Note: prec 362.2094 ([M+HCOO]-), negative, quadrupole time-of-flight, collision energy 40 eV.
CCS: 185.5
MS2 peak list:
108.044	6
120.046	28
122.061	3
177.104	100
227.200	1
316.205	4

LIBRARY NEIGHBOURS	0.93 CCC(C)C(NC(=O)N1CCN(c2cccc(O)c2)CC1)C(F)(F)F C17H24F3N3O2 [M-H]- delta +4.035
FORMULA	C18H27N3O2
NEUTRAL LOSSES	CH2O2 (formic acid from the adduct) to 316.205
GROUPS	phenol; aniline nitrogen; urea; benzene ring; piperazine
NAME	N-(2,2-dimethylcyclopentyl)-4-(3-hydroxyphenyl)piperazine-1-carboxamide
SMILES	Oc1cccc(N2CCN(C(=O)NC3CCCC3(C)C)CC2)c1
